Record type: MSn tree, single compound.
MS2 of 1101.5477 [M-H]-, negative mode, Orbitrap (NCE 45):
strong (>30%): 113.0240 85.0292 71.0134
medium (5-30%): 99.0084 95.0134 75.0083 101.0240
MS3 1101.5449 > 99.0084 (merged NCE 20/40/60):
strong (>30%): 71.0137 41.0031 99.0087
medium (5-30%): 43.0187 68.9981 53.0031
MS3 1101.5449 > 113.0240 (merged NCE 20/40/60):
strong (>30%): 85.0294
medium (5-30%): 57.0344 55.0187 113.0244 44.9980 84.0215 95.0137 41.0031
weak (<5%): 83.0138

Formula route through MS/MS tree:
C54H85O23- -(C50H82O20)-> C4H3O3-
C54H85O23- -(C49H80O20)-> C5H5O3-
- Write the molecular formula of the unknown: C54H86O23
- Resolved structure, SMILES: CC1OC(OC2C(C(=O)O)OC(OC3CCC4(C)C(CCC5(C)C4CC=C4C6CC(C)(C)CCC6(C(=O)OC6OC(CO)C(O)C(O)C6O)CCC45C)C3(C)C)C(OC3OC(CO)C(O)C(O)C3O)C2O)C(O)C(O)C1O
- Reported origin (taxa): Schefflera arboricola
